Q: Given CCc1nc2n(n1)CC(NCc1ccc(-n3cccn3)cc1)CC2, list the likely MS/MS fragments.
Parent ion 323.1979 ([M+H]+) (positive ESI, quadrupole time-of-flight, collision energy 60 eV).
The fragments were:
M/Z | intensity % | ion
:-: | :-: | :-:
157.0766 | 100 | C10H9N2+
130.0657 | 68 | C9H8N+
128.0624 | 50 | C10H8+
103.0546 | 41 | C8H7+
127.0547 | 22 | C10H7+
90.0469 | 16 | C7H6+
77.0390 | 15 | C6H5+
89.0388 | 7 | C7H5+
142.0531 | 6 | C9H6N2+
156.0679 | 5 | C10H8N2+
117.0575 | 5 | C8H7N+
106.0654 | 4 | C7H8N+
